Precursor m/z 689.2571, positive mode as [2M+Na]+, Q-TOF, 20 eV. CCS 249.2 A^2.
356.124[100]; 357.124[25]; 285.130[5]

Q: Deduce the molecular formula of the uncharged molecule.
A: C17H15N7O
Q: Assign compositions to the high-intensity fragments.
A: 356.124 C17H15N7NaO+
